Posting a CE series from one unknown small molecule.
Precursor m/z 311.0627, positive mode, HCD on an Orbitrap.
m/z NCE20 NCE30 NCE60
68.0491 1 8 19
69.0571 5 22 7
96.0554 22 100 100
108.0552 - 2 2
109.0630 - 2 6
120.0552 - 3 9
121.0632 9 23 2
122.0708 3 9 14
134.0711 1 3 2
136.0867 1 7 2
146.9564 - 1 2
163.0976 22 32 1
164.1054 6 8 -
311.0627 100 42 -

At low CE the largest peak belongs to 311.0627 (C12H15N4O2S2+); by high CE, 96.0554 (C4H6N3+) is largest.
{"adduct": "[M+H]+", "fragments": "163.0976 C8H11N4+; 122.0708 C6H8N3+; 121.0632 C6H7N3+; 96.0554 C4H6N3+; 69.0571 C4H7N+; 68.0491 C4H6N+", "formula": "C12H14N4O2S2", "smiles": "O=S(=O)(c1cccs1)N1CCN(c2ncccn2)CC1"}
